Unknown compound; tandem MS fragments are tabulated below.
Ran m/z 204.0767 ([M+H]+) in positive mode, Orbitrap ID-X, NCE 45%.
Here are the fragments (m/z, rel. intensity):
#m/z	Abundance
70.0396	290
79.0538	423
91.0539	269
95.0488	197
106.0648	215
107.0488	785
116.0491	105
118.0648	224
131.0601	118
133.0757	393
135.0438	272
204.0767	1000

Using [M+H]+, the arithmetic 204.0767 - 1.0073 gives 203.0694 Da for M.
For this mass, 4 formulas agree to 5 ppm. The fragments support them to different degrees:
C10H9N3O2 -0.3 ppm, 100%
C7H13ClF3N +2.8 ppm, 0%
C5H10ClN7 +4.0 ppm, 9%
C5H12F3N3S -4.8 ppm, 21%
Second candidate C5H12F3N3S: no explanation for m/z 107.0488. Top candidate C10H9N3O2: C7H7O+.
Best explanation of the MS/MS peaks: C10H9N3O2 (-0.3 ppm, RDBE 8).
Consistent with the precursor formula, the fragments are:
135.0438 C8H7O2+, loss of C2H3N3
107.0488 C7H7O+, loss of C3H3N3O
95.0488 C6H7O+, loss of C4H3N3O
91.0539 C7H7+, loss of C3H3N3O2
79.0538 C6H7+, loss of C4H3N3O2
70.0396 C2H4N3+, loss of C8H6O2
Everything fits Cc1cc(C(=O)O)ccc1-n1cncn1, a C10H9N3O2 molecule.
